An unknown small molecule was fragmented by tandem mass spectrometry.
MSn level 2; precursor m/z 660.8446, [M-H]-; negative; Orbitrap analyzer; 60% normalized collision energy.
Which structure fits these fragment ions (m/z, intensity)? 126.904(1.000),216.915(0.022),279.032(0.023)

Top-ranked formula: C22H14Cl2I2N2O2. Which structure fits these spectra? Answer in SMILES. Ic1cc(I)c(O)c(C(=O)Nc2cc(Cl)c(C(C#N)c3ccc(Cl)cc3)cc2C)c1. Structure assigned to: Closantel.
